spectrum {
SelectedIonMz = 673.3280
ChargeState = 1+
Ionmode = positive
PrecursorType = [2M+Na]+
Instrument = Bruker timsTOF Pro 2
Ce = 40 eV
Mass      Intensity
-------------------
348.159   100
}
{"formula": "C17H24FNO4"}
